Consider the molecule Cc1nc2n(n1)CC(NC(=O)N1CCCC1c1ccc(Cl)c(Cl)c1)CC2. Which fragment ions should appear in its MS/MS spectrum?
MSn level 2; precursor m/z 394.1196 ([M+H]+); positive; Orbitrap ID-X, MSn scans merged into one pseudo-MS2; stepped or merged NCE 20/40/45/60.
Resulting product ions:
LARGE [30-100%]: 97.0634 179.0926. MEDIUM [5-30%]: 129.0698 136.0868 199.0075 394.1196. SMALL [0-5%]: 42.0339 68.0494 95.0603 96.0443 110.0712 128.0620 134.0712 164.0386.
